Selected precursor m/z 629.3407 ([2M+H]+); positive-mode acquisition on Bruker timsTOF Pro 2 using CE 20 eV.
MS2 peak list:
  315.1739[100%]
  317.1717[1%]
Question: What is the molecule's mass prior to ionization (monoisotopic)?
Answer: 314.1664
Question: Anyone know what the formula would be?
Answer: C15H26N2O3S
